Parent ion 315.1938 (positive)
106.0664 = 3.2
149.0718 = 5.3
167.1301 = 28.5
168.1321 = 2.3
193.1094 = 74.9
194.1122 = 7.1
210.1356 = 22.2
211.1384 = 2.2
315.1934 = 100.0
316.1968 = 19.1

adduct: [M+H]+
neutral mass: 314.1855
formula: C16H22N6O
precursor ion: C16H23N6O+
fragments: 210.1356 C9H16N5O+, 193.1094 C9H13N4O+, 167.1301 C8H15N4+
rdbe: 9
smiles: CC(NC(=O)N1CCC(c2nncn2C)CC1)c1cccnc1
instrument: Bruker timsTOF Pro 2
collision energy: 20 eV
ccs: 169.4
